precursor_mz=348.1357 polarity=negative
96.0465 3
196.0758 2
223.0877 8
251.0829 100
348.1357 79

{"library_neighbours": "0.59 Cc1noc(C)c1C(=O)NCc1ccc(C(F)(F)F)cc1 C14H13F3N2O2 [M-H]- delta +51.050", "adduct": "[M-H]-", "neutral_mass": "349.1426", "formula": "C20H19N3O3", "fragments": "251.0829 C15H11N2O2-; 223.0877 C14H11N2O-; 96.0465 C5H6NO-", "groups": "amide; benzene ring", "smiles": "Cc1nc(C)c(C(=O)NCc2cccc(C(=O)Nc3ccccc3)c2)o1", "instrument": "Bruker timsTOF Pro 2", "collision_energy": "20 eV", "ccs": "196.3"}
